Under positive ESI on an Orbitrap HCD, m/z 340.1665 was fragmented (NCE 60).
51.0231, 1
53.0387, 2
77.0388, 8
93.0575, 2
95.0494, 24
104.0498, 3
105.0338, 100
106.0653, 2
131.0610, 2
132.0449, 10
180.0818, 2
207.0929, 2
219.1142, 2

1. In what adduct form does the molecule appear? [M+H]+
2. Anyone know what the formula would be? C19H21N3O3
3. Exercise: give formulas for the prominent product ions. 132.0449 C8H6NO+; 105.0338 C7H5O+; 77.0388 C6H5+
4. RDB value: 11
5. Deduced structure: O=C(NC(Cc1cccnc1)C(=O)NC1CCOC1)c1ccccc1
